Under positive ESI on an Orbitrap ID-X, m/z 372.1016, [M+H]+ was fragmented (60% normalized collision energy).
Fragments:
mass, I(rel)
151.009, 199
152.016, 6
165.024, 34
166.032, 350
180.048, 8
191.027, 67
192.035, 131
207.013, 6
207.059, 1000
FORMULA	C18H17N3O4S
GROUPS	amide, methoxy, aniline nitrogen, benzene ring, thiazole
SMILES	COc1cccc2sc(N(C)CC(=O)Nc3ccc4c(c3)OCO4)nc12
